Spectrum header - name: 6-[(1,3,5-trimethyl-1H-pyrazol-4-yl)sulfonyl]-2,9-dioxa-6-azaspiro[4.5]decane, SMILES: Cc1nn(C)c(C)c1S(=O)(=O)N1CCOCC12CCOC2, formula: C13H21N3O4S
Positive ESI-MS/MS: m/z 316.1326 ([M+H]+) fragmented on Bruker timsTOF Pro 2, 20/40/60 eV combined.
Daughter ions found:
strong (>30%): 316.1334 173.0389
medium (5-30%): 126.0918 110.0844 109.0766 83.0498
weak (<5%): 142.0870 125.0715
